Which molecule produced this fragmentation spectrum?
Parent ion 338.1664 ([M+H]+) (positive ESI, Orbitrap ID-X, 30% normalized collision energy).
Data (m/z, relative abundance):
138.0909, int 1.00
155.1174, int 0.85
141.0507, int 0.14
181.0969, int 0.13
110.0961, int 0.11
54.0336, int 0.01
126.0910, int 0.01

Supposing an [M+H]+ ion, M works out to 338.1664 - 1.0073 = 337.1591 Da.
Searched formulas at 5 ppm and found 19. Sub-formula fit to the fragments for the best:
C13H28N3O3PS +0.7 ppm, 94%
C10H18F3N9O +1.4 ppm, 94%
C12H24FN5O3S +2.2 ppm, 94%
C17H21F2N3O2 -3.1 ppm, 100%
C12H27N5O2S2 -4.4 ppm, 94%
The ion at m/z 181.0969 discriminates the candidates: C17H21F2N3O2 gives C9H13N2O2+, while C10H18F3N9O offers no subformula.
The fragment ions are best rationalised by C17H21F2N3O2 (delta -3.1 ppm, RDBE 8).
Assigned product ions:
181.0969 C9H13N2O2+, loss of C8H9F2N
155.1174 C8H15N2O+, loss of C9H7F2NO
141.0507 C8H7F2+, loss of C9H15N3O2
138.0909 C8H12NO+, loss of C9H10F2N2O
110.0961 C7H12N+, loss of C10H10F2N2O2
Q: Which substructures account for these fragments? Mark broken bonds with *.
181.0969 *C(=O)NCc1nc(C(C)(C)C)co1
155.1174 *NCc1nc(C(C)(C)C)co1
141.0507 *C(C)c1cccc(F)c1F
138.0909 *Cc1nc(C(C)(C)C)co1
Identification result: 3-[(4-tert-butyl-1,3-oxazol-2-yl)methyl]-1-[1-(2,3-difluorophenyl)ethyl]urea (C17H21F2N3O2) with SMILES CC(NC(=O)NCc1nc(C(C)(C)C)co1)c1cccc(F)c1F.
